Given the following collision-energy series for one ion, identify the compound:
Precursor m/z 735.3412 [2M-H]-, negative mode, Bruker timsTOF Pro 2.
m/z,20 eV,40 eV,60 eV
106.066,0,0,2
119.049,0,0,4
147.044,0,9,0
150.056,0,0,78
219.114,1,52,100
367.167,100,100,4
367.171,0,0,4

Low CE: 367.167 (C21H23N2O4-) most intense. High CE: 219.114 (C12H15N2O2-) most intense.
{"formula": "C21H24N2O4", "smiles": "Cc1c(NC(=O)CCc2ccccc2O)cccc1C(=O)N1CCOCC1"}
